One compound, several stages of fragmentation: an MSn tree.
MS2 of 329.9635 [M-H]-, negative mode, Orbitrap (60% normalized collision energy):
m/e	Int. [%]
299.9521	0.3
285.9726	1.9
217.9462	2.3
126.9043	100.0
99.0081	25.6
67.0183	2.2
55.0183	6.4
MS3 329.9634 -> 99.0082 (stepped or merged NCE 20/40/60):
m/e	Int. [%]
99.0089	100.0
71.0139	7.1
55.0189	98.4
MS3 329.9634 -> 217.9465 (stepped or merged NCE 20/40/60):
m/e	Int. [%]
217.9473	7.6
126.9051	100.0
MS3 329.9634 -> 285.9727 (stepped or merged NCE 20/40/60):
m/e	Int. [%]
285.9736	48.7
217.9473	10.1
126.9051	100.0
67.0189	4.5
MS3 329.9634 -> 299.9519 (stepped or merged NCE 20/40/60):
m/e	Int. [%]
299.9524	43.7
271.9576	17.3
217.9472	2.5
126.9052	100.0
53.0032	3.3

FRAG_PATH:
C11H9INO3- -(C7H6IN)-> C4H3O3-
C11H9INO3- -(C5H4O3)-> C6H5IN-
C11H9INO3- -(CO2)-> C10H9INO-
C11H9INO3- -(CH2O)-> C10H7INO2-
FORMULA	C11H10INO3
SMILES	O=C(O)C1CC(=O)N(c2ccc(I)cc2)C1
